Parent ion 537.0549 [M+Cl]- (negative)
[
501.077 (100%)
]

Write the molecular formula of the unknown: C24H12F6N4O2. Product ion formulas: 501.077 C24H11F6N4O2-. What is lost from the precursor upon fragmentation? ClH (hydrogen chloride) to 501.077. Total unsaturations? 18. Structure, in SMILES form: N#Cc1ccc(NC(=O)c2cccc(C(=O)Nc3ccc(C#N)c(C(F)(F)F)c3)c2)cc1C(F)(F)F. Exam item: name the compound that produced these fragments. DJ-V-159. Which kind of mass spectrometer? Orbitrap ID-X. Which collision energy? NCE 20%.
